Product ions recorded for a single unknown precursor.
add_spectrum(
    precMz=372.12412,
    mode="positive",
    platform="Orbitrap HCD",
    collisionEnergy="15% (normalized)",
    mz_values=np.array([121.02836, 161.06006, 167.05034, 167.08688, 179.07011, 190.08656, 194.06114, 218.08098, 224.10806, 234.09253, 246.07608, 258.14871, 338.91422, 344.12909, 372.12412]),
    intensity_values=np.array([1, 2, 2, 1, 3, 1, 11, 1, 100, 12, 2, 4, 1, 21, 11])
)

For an [M+H]+ ion, the uncharged species has mass 372.12412 - 1.0073 = 371.1168 Da.
Of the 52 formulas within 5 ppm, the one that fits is C20H18FNO5 (-0.2 ppm, RDBE 12).
Major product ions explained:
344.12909 C19H19FNO4+, loss of carbon monoxide (CO)
234.09253 C13H13FNO2+, loss of C7H6O3
224.10806 C12H15FNO2+, loss of C8H4O3
194.06114 C10H9FNO2+, loss of C10H10O3
Annotation: CCC1Oc2ccccc2C(=O)N(CC(=O)c2cc(F)ccc2OC)C1=O, C20H18FNO5
